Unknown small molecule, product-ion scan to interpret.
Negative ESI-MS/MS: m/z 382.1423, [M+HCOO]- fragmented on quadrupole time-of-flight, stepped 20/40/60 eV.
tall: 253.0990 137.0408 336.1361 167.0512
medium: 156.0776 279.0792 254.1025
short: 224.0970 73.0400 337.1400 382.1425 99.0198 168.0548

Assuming [M+HCOO]-, what neutral mass results? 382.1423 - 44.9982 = 337.1441 Da.
Accurate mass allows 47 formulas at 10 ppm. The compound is C16H20FN3O4 (+0.9 ppm, 8 rings plus double bonds).
Top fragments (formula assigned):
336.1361 C16H19FN3O4-, loss of formic acid from the adduct (CH2O2)
279.0792 C13H12FN2O4-, loss of C4H9NO2
253.0990 C12H14FN2O3-, loss of C5H7NO3
167.0512 C9H8FO2-, loss of C8H13N3O4
156.0776 C6H10N3O2-, loss of C11H11FO4
137.0408 C8H6FO-, loss of C9H15N3O5
99.0198 C3H3N2O2-, loss of C14H18FNO4
73.0400 C2H5N2O-, loss of C15H16FNO5
Note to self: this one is O=C(CNC(=O)NC1CC1)NCCc1cc(F)cc2c1OCOC2, C16H20FN3O4.
